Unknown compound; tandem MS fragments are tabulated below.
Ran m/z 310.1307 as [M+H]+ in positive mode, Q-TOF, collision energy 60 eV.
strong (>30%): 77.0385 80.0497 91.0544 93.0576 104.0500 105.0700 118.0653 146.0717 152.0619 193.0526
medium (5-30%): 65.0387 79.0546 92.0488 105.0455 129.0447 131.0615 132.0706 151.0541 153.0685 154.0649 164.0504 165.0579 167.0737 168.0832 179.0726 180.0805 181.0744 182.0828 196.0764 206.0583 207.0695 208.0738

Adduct [M+H]+ -> M = 310.1307 - 1.0073 = 309.1234 Da
Formula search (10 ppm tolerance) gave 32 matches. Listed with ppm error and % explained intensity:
C13H16FN5O3 -1.0 ppm, 92%
C14H20N3O3P -2.6 ppm, 92%
C16H15N5O2 +2.7 ppm, 96%
C15H20ClN3O2 -3.2 ppm, 83%
C11H13F2N9 -9.0 ppm, 87%
Most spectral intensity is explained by C16H15N5O2; it sits at +2.7 ppm with RDBE 12.
Fragments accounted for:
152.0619 C12H8+, loss of C4H8N5O2
118.0653 C8H8N+, loss of C8H8N4O2
104.0500 C7H6N+, loss of C9H10N4O2
93.0576 C6H7N+, loss of C10H9N4O2
91.0544 C7H7+, loss of C9H9N5O2
80.0497 C5H6N+, loss of C11H10N4O2
77.0385 C6H5+, loss of C10H11N5O2; phenyl
Here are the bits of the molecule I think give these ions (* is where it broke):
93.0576 *Nc1ccccc1*
91.0544 *c1ccc(C)cc1
Result: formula C16H15N5O2, SMILES Cc1ccc(Oc2ccccc2NC(=O)Cn2cnnn2)cc1
